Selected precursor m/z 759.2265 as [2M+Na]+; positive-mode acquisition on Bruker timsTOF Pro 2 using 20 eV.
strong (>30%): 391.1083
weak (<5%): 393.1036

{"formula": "C20H17FN2O4", "rdbe": "13"}
